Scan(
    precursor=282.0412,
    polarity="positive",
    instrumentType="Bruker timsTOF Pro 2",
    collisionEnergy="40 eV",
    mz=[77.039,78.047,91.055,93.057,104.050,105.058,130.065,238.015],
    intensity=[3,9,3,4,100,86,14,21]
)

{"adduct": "[M+H]+", "precursor_ion": "C10H11F3NO3S+", "diagnostic_ions": "77.039 = phenyl", "formula": "C10H10F3NO3S", "smiles": "O=S(=O)(c1ccccc1N1CC(O)C1)C(F)(F)F", "name": "1-(2-trifluoromethanesulfonylphenyl)azetidin-3-ol"}
